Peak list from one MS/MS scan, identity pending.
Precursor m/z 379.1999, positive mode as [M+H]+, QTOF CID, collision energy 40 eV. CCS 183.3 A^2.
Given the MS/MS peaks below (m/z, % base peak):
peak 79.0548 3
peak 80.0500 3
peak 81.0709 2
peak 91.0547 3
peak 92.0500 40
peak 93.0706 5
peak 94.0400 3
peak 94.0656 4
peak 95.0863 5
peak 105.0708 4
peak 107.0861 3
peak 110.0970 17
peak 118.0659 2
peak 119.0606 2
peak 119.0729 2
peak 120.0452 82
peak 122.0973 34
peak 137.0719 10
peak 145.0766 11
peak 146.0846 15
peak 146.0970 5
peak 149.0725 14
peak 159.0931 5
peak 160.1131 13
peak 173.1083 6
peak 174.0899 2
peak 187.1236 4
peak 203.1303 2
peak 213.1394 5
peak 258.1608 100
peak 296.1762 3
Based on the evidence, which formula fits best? C19H22N8O. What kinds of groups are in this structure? amide; pyridine; pyrrolidine. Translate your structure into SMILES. Cc1cnccc1C(=O)NCC12CCCC1CN(c1ccc3nnnn3n1)C2.
